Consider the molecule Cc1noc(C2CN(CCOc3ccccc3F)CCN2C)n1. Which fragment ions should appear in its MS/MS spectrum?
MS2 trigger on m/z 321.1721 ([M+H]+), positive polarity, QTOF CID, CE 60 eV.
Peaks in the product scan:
70.067[137] (C4H8N+)
82.066[248] (C5H8N+)
83.062[336] (C4H7N2+)
91.055[498]
95.030[250] (C6H4F+)
97.077[507] (C5H9N2+)
98.085[1000] (C5H10N2+)
109.046[566] (C7H6F+)
111.061[261] (C7H8F+)
111.092[223] (C6H11N2+)
139.056[588] (C8H8FO+)
194.098[162] (C11H13FNO+)
